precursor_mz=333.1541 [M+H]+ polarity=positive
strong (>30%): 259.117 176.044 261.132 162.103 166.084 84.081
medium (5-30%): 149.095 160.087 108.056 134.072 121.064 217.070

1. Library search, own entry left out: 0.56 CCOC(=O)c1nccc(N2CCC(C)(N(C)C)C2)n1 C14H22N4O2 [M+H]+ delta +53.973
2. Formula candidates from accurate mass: C17H21FN4S (-0.8 ppm), C14H19F3N4O2 (+2.4 ppm), C14H22F2N4OS (-4.3 ppm); 52 CHNOPSFCl formulas within 10 ppm
3. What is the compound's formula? C14H19F3N4O2
4. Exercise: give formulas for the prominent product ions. 261.132 C11H16F3N4+, 259.117 C11H14F3N4+, 166.084 C7H11F3N+, 162.103 C9H12N3+, 84.081 C5H10N+
5. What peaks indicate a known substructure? 84.081 = tetrahydropyridinium (piperidine type)
6. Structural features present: ester; secondary amine; piperidine; pyrimidine; trifluoromethyl
7. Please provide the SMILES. CCOC(=O)c1nccc(N2CCCC(NCC(F)(F)F)C2)n1
8. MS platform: Bruker timsTOF Pro 2
9. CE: 40 eV
10. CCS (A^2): 166.7
